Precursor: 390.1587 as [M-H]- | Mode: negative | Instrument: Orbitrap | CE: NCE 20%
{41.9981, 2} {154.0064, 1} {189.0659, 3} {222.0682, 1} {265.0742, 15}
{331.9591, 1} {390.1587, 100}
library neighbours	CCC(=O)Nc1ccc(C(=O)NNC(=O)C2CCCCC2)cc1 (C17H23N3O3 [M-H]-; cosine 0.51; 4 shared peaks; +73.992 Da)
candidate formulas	C20H26ClN3O3 (-0.7 ppm), C12H26N9O2PS (-2.1 ppm), C18H25N5O3S (-4.7 ppm); 51 CHNOPSFCl formulas within 5 ppm
formula	C20H26ClN3O3
fragments	265.0742 C13H14ClN2O2-
smiles	CC(C)N1CC(NC(=O)C2CCCN(C(=O)c3ccc(Cl)cc3)C2)CC1=O
